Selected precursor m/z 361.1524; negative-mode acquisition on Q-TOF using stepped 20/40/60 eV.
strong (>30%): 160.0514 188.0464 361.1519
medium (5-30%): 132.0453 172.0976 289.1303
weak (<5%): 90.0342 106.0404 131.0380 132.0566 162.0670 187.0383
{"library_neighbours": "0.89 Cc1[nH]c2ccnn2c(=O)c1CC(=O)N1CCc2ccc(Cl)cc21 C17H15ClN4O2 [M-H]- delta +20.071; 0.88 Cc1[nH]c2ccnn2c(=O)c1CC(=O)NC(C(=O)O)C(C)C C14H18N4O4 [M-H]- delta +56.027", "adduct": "[M-H]-", "neutral_mass": "362.1590", "formula": "C17H22N4O5", "smiles": "O=C(Cc1c(C)[nH]c2ccnn2c1=O)N(CCC(=O)O)CC1CCCO1"}
